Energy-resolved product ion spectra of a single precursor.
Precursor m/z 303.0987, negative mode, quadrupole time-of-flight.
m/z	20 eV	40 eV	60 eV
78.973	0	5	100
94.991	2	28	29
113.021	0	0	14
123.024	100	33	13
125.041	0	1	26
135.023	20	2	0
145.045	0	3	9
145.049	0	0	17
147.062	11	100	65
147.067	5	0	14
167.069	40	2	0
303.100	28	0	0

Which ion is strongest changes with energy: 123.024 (C2H7N2O2S-) at the low end, 78.973 (HNO2S-) at the high end.
1. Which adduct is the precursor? [M-H]-
2. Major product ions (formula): 167.069 C10H9F2-, 135.023 C3H7N2O2S-, 123.024 C2H7N2O2S-, 113.021 C6H3F2-, 94.991 H3N2O2S-, 78.973 HNO2S-
3. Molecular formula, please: C13H18F2N2O2S
4. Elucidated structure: CCNS(=O)(=O)N1CCCC(c2cc(F)ccc2F)C1
